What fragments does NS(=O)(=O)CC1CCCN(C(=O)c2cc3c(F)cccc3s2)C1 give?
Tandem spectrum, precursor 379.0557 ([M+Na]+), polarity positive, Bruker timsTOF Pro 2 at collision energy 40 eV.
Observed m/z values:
|m/e|INTENSITY|ion|
|-----|-----|-----|
|113.078|0.07||
|137.060|0.12||
|146.045|0.04||
|148.043|1.00|C5H10NO2S+|
|148.046|0.15||
|157.070|0.05||
|174.100|0.04||
|176.117|0.05||
|178.996|0.15|C9H4FOS+|
|203.056|0.10||
|203.063|0.22||
|206.065|0.05||
|255.088|0.06||
|379.062|0.08||
